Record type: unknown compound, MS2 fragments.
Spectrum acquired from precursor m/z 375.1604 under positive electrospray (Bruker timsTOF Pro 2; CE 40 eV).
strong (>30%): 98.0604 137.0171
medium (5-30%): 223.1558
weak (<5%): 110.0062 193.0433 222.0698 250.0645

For [M+H]+ the neutral molecule weighs 375.1604 - 1.0073 = 374.1531.
The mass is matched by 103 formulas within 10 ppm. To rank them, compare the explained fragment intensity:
C14H23FN6O3S -1.4 ppm, 100%
C17H22N6O2S +1.7 ppm, 100%
C12H23ClN10S +4.0 ppm, 100%
Candidates C17H22N6O2S and C12H23ClN10S explain the spectrum equally; C17H22N6O2S is correct (+1.7 ppm, RDBE 10).
Interpretation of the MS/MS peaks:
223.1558 C11H19N4O+, loss of C6H4N2OS
222.0698 C10H12N3OS+, loss of C7H11N3O
193.0433 C9H9N2OS+, loss of C8H14N4O
137.0171 C6H5N2S+, loss of C11H18N4O2
98.0604 C5H8NO+, loss of C12H15N5OS
These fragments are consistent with 4-{[1-(2-methylpropyl)-1H-1,2,4-triazol-5-yl]methyl}-3-[3-(thiophen-2-yl)-1,2,4-oxadiazol-5-yl]morpholine, C17H22N6O2S (CC(C)Cn1ncnc1CN1CCOCC1c1nc(-c2cccs2)no1).
